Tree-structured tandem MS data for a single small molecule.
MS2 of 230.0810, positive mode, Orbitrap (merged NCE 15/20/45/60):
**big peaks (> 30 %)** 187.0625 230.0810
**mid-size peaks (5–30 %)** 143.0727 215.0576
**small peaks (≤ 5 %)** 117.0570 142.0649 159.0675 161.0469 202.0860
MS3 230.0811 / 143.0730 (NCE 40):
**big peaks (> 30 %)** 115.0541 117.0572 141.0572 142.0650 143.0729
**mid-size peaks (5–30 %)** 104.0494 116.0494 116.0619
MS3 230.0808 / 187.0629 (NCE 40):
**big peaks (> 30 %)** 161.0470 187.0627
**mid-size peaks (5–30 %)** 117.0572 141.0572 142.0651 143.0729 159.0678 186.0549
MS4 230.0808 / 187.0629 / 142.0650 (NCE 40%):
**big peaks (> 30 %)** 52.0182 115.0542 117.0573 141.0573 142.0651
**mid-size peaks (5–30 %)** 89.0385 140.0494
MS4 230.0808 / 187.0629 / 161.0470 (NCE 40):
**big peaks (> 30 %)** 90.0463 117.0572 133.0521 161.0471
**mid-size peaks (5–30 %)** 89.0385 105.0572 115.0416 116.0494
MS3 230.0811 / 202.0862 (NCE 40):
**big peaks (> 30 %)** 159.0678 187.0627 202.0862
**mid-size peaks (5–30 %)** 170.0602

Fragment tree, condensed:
C13H12NO3+, minus C3H3O3 gives C10H9N+
C13H12NO3+, minus C2H3O gives C11H9NO2+, minus CHO2 gives C10H8N+
C13H12NO3+, minus C2H3O gives C11H9NO2+, minus C2H2 gives C9H7NO2+
C13H12NO3+, minus CO gives C12H12NO2+
Adduct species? [M+H]+. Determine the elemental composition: C13H11NO3. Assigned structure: COc1ccc(-c2cncc(C(=O)O)c2)cc1.
